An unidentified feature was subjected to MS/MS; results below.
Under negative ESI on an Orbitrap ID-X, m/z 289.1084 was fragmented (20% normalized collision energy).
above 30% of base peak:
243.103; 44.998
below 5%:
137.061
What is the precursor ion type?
[M+HCOO]-
Fragment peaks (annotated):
243.103 C15H15O3-
What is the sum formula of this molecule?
C15H16O3
How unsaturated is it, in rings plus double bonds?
8
State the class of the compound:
Stilbenes
Identify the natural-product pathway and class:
Shikimates and Phenylpropanoids > Stilbenoids > Monomeric stilbenes
Please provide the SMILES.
COc1cc(O)cc(CCc2ccccc2O)c1
What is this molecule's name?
Batatasin IV
